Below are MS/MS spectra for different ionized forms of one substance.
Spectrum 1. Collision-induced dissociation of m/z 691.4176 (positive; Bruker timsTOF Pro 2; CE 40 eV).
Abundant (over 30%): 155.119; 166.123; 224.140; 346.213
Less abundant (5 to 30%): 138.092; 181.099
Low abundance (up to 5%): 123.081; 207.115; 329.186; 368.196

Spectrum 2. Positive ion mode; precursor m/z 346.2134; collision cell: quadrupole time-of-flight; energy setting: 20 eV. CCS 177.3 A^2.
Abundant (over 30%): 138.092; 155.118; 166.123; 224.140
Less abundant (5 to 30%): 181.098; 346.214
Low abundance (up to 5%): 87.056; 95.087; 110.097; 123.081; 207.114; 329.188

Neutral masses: 345.2052 from 691.4176 as [2M+H]+; 345.2061 from 346.2134 as [M+H]+.
1. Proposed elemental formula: C19H27N3O3
2. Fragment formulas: from the [M+H]+ precursor, 224.140 C11H18N3O2+; 181.098 C9H13N2O2+; 166.123 C10H16NO+; 155.118 C8H15N2O+; 138.092 C8H12NO+
3. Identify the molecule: 1-[2-(3,5-dimethylphenoxy)ethyl]-3-{6-oxo-5-azaspiro[3.5]nonan-9-yl}urea
4. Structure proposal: Cc1cc(C)cc(OCCNC(=O)NC2CCC(=O)NC23CCC3)c1
